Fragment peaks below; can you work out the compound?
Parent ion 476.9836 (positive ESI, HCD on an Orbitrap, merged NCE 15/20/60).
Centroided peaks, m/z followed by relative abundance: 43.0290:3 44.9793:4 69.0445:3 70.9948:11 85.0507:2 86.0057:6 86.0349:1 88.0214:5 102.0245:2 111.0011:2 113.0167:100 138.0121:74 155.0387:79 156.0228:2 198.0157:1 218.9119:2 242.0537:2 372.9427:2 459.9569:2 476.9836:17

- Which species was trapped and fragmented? [M+H]+
- Formula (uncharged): C14H17BrN6O2S3
- In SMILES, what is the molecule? NC(N)=Nc1nc(CSCCN=CNS(=O)(=O)c2ccc(Br)cc2)cs1
- Name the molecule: Ebrotidine
